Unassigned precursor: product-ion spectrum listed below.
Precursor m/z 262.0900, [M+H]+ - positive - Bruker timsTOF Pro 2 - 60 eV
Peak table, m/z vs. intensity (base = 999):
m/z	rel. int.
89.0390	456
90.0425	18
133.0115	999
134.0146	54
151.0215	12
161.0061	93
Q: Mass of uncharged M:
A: 261.0823
Q: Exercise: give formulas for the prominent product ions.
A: 161.0061 C9H5OS+; 133.0115 C8H5S+
Q: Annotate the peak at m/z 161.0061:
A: C9H5OS+
Q: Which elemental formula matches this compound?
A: C14H15NO2S
Q: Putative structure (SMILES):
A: O=C(c1ccc2sccc2c1)N1CCC(O)CC1
